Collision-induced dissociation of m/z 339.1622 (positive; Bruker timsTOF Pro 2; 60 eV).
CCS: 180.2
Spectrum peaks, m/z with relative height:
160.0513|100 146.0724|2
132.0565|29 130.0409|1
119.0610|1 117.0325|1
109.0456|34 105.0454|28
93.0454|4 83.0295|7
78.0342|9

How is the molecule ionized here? [M+H]+. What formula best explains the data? C19H19FN4O. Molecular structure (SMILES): Cc1ccn2ncc(C(=O)N(Cc3ccc(F)cc3)CC3CC3)c2n1.
